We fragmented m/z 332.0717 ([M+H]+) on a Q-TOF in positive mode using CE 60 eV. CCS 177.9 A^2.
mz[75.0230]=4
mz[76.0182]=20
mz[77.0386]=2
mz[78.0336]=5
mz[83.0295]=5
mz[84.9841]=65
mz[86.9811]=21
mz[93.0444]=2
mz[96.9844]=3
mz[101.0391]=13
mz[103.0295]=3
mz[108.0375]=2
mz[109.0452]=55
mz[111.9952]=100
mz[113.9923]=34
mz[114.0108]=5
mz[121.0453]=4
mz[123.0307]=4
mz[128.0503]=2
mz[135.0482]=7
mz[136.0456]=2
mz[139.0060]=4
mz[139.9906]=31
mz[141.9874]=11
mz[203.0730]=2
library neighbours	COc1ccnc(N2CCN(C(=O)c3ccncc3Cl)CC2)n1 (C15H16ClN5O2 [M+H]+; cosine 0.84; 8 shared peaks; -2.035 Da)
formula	C15H11ClFN5O
precursor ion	C15H12ClFN5O+
fragments	139.9906 C6H3ClNO+, 111.9952 C5H3ClN+, 109.0452 C7H6F+
smiles	O=C(Nc1n[nH]c(Cc2cccc(F)c2)n1)c1ccncc1Cl
